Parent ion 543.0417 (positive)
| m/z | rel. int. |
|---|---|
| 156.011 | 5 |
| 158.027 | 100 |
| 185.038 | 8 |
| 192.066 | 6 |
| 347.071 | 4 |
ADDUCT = [M+H]+
FORMULA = C18H18N6O8S3
FRAGMENTS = 192.066 C10H10NO3+; 185.038 C7H9N2O2S+; 158.027 C6H8NO2S+; 156.011 C6H6NO2S+
CLASS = Lactams / Beta lactams
SMILES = O=C(O)C1=C(CSc2nnnn2CS(=O)(=O)O)CSC2C(NC(=O)C(O)c3ccccc3)C(=O)N12
NAME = Cefonicid
INSTRUMENT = Orbitrap ID-X
COLLISION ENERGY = NCE 20%
